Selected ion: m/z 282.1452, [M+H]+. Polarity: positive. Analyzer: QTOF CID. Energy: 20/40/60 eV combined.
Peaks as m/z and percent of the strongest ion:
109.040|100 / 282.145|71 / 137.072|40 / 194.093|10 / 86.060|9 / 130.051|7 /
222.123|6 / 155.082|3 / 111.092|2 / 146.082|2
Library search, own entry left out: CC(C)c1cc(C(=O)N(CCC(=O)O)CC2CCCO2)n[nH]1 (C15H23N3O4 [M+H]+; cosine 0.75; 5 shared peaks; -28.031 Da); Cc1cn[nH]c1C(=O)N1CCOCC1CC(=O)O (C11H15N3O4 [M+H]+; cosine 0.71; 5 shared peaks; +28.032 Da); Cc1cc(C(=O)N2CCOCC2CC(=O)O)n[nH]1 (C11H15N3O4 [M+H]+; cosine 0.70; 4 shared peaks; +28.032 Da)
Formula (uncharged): C13H19N3O4
Annotate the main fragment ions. 194.093 C9H12N3O2+, 137.072 C7H9N2O+, 109.040 C5H5N2O+
Identify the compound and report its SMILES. CCn1nc(C)cc1C(=O)N1CCOCC1CC(=O)O
